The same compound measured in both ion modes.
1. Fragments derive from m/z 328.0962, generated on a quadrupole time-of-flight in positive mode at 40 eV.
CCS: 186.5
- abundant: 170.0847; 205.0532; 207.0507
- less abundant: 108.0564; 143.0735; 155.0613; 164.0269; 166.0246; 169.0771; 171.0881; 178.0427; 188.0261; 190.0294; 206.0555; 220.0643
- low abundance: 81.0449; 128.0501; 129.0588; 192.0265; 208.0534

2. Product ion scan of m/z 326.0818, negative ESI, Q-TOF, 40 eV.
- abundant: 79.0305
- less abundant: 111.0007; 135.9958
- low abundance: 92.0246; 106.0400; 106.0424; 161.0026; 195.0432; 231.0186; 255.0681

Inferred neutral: 327.0889 from 328.0962 as [M+H]+; 327.0891 from 326.0818 as [M-H]-
FORMULA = C16H14ClN5O
FRAGMENTS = from the [M-H]- precursor, 231.0186 C11H6ClN3O-, 135.9958 C7H3ClN-, 111.0007 C6H4Cl-, 79.0305 C4H3N2-
NAME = N-[(4-chlorophenyl)(1-methyl-1H-pyrazol-3-yl)methyl]pyridazine-4-carboxamide
SMILES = Cn1ccc(C(NC(=O)c2ccnnc2)c2ccc(Cl)cc2)n1
